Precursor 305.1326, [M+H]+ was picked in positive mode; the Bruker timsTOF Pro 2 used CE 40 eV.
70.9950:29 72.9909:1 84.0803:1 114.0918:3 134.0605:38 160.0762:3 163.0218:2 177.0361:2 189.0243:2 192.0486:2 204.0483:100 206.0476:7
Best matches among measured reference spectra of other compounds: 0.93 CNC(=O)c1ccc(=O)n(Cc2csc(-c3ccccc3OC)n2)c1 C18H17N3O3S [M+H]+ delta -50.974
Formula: C16H20N2O2S
Elemental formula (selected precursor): C16H21N2O2S+
Assigned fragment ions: 204.0483 C11H10NOS+
Structure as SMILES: c1(CN2CCCC(O)C2)csc(-c2cccc(OC)c2)n1
Q: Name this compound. 1-{[2-(3-methoxyphenyl)-1,3-thiazol-4-yl]methyl}piperidin-3-ol
